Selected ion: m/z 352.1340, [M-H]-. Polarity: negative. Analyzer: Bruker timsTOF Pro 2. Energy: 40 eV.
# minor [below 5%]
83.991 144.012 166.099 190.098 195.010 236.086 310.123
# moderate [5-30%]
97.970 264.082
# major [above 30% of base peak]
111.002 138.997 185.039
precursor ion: C16H22N3O4S-
formula: C16H23N3O4S
name: ethyl 2-(2-cyclopentyl-2-acetamidoacetamido)-4-methyl-1,3-thiazole-5-carboxylate
smiles: CCOC(=O)c1sc(NC(=O)C(NC(C)=O)C2CCCC2)nc1C
